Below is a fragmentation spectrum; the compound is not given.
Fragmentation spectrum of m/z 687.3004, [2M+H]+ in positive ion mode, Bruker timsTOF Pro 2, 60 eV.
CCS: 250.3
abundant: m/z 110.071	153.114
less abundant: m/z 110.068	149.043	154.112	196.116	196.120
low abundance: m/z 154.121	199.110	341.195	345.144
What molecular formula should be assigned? C17H21N5OS. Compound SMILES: CN(Cc1nnc2n1CCC2)C(=O)NC1CCSc2ccccc21.
